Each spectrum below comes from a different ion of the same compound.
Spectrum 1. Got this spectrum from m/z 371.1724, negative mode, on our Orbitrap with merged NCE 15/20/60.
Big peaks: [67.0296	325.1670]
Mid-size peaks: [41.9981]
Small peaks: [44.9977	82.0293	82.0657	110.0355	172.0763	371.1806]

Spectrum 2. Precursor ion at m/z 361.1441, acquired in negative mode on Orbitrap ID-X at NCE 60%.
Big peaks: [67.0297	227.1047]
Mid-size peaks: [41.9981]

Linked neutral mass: 326.1742 from 371.1724 as [M+HCOO]-, 326.1747 from 361.1441 as [M+Cl]-
Top-ranked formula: C18H22N4O2. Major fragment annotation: from the [M+Cl]- precursor, 67.0297 C3H3N2-, 41.9981 CNO-. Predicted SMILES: CC(C)n1nccc1C(=O)NC1CCC(=O)NC1c1ccccc1.
